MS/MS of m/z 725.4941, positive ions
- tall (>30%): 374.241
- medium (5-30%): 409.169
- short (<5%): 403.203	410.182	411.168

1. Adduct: [2M+Na]+
2. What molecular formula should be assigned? C19H33N3O3
3. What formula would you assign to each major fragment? 374.241 C19H33N3NaO3+
4. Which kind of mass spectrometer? Bruker timsTOF Pro 2
5. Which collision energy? 40 eV
6. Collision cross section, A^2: 267.4
